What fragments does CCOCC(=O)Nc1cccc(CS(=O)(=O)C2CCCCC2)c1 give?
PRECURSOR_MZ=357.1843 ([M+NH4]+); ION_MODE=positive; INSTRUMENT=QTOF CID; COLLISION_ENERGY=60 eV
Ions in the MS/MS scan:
79.056 8
81.071 29
91.055 100
93.058 47
103.054 38
104.066 9
105.071 16
106.064 8
107.073 16
108.081 74
109.066 20
118.066 34
120.081 46
120.092 11
121.089 20
136.077 25
Ion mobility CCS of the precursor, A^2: 273.3
